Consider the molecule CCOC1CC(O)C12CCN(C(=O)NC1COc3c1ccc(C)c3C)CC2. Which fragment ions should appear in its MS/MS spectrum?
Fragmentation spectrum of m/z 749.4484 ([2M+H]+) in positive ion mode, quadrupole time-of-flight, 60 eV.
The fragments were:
strong (>30%): 147.0822 166.0868 212.1278
medium (5-30%): 102.0549 112.0748 122.0971 123.0804 124.1120 140.1081 147.0783
weak (<5%): 93.0690 94.0657 96.0814 97.0659 168.1001 168.1372 182.1188 186.1466 229.1499 229.1535
Ion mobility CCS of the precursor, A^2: 281.1
